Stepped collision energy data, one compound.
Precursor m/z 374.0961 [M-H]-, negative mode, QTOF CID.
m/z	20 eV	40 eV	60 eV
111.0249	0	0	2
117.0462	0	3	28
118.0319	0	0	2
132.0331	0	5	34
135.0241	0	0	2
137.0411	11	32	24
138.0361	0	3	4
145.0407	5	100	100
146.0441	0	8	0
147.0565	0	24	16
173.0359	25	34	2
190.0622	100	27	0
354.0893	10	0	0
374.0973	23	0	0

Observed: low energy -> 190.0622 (C9H8N3O2-) base peak; high energy -> 145.0407 (C8H5N2O-) base peak.
Q: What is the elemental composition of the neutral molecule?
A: C18H15F2N3O4
Q: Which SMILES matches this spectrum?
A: O=C(O)CC(NC(=O)Cn1c(=O)[nH]c2ccccc21)c1ccc(F)cc1F
